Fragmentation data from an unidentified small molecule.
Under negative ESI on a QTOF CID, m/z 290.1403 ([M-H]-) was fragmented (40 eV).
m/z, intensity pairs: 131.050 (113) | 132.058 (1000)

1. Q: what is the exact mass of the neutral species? 291.1471
2. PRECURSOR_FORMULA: C16H20NO4-
3. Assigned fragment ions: 132.058 C9H8O-, 131.050 C9H7O-
4. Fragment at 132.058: C9H8O-
5. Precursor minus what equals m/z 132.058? C7H12NO3
6. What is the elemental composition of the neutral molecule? C16H21NO4
7. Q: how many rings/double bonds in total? 7
8. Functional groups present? carboxylic acid, lactam, methoxy, benzene ring
9. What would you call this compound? 1-butyl-2-(4-methoxyphenyl)-5-oxopyrrolidine-3-carboxylic acid
10. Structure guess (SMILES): C(C)CCN1C(=O)CC(C(=O)O)C1c1ccc(OC)cc1
